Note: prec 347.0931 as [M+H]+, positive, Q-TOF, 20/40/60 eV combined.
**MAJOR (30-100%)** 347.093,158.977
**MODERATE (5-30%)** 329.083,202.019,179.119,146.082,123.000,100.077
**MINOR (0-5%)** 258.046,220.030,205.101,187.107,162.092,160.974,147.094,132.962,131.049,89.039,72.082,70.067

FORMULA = C15H20Cl2N2O3
SMILES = CN1CCOC(C(=O)N(CCO)Cc2ccc(Cl)c(Cl)c2)C1
